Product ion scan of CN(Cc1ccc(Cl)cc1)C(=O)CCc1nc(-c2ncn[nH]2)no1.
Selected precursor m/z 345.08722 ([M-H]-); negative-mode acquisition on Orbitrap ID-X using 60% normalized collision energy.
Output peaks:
162.04166 101 C6H4N5O-
148.01485 49
120.01998 31
108.03117 999 C3H2N5-
80.02497 119
66.00931 109 C2N3-
41.99812 31 CNO-
